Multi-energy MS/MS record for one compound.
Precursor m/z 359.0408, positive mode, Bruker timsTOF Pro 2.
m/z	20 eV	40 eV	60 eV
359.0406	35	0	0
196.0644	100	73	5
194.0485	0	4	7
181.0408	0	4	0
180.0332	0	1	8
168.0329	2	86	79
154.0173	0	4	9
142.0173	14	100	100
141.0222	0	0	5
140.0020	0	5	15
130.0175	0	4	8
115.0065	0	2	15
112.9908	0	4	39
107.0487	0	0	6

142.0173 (C5H5ClN3+) becomes the base peak at high energy, while 196.0644 (C9H11ClN3+) holds that role at low energy.
ADDUCT	[M+H]+
FRAGMENTS	196.0644 C9H11ClN3+; 168.0329 C7H7ClN3+; 142.0173 C5H5ClN3+; 140.0020 C5H3ClN3+; 112.9908 C4H2ClN2+
FORMULA	C13H15ClN4O2S2
NAME	N-[1-(5-chloropyrimidin-2-yl)piperidin-4-yl]thiophene-2-sulfonamide
SMILES	O=S(=O)(NC1CCN(c2ncc(Cl)cn2)CC1)c1cccs1
